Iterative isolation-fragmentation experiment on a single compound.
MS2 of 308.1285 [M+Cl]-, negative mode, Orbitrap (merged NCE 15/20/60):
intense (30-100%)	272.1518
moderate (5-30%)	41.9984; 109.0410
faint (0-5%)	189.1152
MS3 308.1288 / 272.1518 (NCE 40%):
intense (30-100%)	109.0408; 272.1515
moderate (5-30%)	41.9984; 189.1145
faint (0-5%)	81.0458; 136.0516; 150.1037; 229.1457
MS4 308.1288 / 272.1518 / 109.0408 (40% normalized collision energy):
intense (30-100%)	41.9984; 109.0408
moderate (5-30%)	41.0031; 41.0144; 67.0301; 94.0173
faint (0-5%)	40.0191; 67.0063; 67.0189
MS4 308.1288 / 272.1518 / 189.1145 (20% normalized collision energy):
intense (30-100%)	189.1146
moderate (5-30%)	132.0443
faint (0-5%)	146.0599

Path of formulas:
C14H19ClN5O-, minus ClH gives C14H18N5O-, minus C9H13N3 gives C5H5N2O-
- Composition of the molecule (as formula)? C14H19N5O
- What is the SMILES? Cc1cc(=O)[nH]c(CNc2cc(CC(C)C)ncn2)n1
